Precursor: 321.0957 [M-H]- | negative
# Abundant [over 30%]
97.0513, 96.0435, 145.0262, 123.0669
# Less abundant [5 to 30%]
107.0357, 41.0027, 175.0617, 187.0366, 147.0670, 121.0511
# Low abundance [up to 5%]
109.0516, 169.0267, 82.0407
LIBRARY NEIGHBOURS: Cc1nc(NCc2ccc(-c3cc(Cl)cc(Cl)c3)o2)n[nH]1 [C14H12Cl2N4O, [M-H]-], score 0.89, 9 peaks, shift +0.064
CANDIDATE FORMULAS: C7H17F3N6O3S (-1.6 ppm), C17H19FO3S (-2.8 ppm), C15H13F3N4O (-3.6 ppm); 33 CHNOPSFCl formulas within 5 ppm
FORMULA: C15H13F3N4O
FRAGMENTS: 145.0262 C7H4F3-; 97.0513 C3H5N4-; 96.0435 C3H4N4-
SMILES: Cc1nc(NCc2ccc(-c3cccc(C(F)(F)F)c3)o2)n[nH]1
INSTRUMENT: Orbitrap ID-X
COLLISION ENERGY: 60% (normalized)
